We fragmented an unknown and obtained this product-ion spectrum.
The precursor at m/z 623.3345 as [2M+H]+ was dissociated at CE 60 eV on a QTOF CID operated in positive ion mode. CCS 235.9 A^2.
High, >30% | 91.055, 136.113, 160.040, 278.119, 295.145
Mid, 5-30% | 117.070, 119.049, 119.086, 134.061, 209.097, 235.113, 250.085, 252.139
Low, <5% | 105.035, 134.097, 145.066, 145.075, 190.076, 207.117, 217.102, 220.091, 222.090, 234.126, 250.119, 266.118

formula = C18H21N3O2
smiles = NC(=O)c1cccc(CNC(=O)NCCCc2ccccc2)c1
